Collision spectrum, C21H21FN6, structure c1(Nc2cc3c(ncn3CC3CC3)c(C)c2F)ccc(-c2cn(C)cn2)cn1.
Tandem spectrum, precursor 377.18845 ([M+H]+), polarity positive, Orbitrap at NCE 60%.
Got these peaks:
MID-SIZE PEAKS (5 to 30%):
301.11963 [C17H13N6+], 173.08186 [C9H9N4+], 146.07088 [C8H8N3+], 55.05397 [C4H7+]
BIG PEAKS (over 30%):
315.13501 [C18H15N6+], 307.11008 [C16H12FN6+], 303.13501 [C17H15N6+], 302.12726 [C17H14N6+]
